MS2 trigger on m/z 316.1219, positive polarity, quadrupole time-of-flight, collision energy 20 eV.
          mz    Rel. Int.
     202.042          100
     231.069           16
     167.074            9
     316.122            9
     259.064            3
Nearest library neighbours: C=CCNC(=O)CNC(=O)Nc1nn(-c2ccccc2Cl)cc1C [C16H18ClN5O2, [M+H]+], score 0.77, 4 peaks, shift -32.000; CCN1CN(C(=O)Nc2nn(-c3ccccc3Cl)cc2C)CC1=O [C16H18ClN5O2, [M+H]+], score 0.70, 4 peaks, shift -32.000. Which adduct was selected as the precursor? [M+H]+. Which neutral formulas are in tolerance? C17H18ClN3O (+2.5 ppm), C7H19ClFN9S (-3.3 ppm), C12H15F6N3 (-7.6 ppm), C12H20F3NO3S (+9.6 ppm), C18H21NS2 (+9.8 ppm); 42 CHNOPSFCl formulas within 10 ppm. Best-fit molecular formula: C17H18ClN3O. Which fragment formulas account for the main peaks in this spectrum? 231.069 C13H12ClN2+; 202.042 C12H9ClN+; 167.074 C12H9N+. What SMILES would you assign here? O=C(CNC(c1cccc(Cl)c1)c1ccccn1)NC1CC1. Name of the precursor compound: 2-{[(3-chlorophenyl)(pyridin-2-yl)methyl]amino}-N-cyclopropylacetamide.
